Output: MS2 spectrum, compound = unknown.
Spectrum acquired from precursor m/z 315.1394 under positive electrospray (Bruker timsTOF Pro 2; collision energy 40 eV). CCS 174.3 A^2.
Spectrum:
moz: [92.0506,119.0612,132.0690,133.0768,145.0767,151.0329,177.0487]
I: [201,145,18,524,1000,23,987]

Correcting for [M+H]+, the parent compound comes out at 315.1394 - 1.0073 = 314.1321 Da.
Against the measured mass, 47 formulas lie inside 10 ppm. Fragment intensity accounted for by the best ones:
C15H18N6S +2.4 ppm, 100%
C11H18N6O5 -5.6 ppm, 100%
C12H22N6S2 -8.3 ppm, 100%
Both C15H18N6S and C11H18N6O5 account for the product ions equally. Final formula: C15H18N6S (+2.4 ppm, RDBE 10).
Formulas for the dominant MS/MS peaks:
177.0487 C9H9N2S+, loss of C6H10N4
145.0767 C9H9N2+, loss of C6H10N4S
133.0768 C8H9N2+, loss of C7H10N4S
119.0612 C7H7N2+, loss of C8H12N4S
The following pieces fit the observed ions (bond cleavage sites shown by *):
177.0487 *SCc1cn2cccc(C)c2n1
145.0767 *Cc1cn2cccc(C)c2n1
133.0768 *c1cn2cccc(C)c2n1
119.0612 *c1cn2cccc(*)c2n1
Note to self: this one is Cc1cccn2cc(CSc3nnnn3C3CCCC3)nc12, C15H18N6S.
